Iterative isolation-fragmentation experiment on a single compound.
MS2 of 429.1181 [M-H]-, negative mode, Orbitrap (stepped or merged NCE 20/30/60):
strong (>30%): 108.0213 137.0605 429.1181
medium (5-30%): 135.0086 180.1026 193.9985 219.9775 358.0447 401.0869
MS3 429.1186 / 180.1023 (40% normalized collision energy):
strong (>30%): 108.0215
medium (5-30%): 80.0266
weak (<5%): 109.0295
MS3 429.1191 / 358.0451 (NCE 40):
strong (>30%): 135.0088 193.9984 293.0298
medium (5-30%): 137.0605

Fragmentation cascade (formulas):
C20H21ClF3N2O3-, minus C10H7ClF3NO gives C10H14NO2-
formula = C20H22ClF3N2O3
smiles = CCOc1cccc(OCCN(C)C)c1C(=O)Nc1ccc(Cl)c(C(F)(F)F)c1
